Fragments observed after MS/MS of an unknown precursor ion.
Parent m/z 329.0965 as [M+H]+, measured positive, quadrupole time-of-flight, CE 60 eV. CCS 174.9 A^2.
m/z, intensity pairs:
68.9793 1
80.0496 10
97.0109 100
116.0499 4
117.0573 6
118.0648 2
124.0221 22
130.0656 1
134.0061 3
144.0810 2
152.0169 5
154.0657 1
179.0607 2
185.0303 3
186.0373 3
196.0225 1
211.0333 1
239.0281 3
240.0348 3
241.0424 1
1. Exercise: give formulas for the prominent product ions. 152.0169 C7H6NOS+, 124.0221 C6H6NS+, 117.0573 C8H7N+
2. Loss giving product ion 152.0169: C10H11NO2
3. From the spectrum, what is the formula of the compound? C17H16N2O3S
4. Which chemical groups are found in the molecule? ester, amide, methoxy, benzene ring, thiazole
5. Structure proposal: COC(=O)C1CN(C(=O)c2scnc2C2CC2)c2ccccc21
6. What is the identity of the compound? methyl 1-(4-cyclopropyl-1,3-thiazole-5-carbonyl)-2,3-dihydro-1H-indole-3-carboxylate
